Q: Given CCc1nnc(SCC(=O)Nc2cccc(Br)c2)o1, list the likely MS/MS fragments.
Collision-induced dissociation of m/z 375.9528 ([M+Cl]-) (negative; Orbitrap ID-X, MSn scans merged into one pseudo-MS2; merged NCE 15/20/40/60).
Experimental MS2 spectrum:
- +++ (over 30%): 78.9189 [Br-], 112.0516, 129.0127 [C4H5N2OS-], 194.9560, 265.9930, 339.9757 [C12H11BrN3O2S-]
- ++ (5 to 30%): 41.9981 [CNO-], 57.9751 [CNS-], 68.0015 [C2N2O-], 97.0404 [C4H5N2O-], 268.9387, 283.9496 [C9H7BrN3OS-]
- + (up to 5%): 113.9894, 115.0302, 186.9222
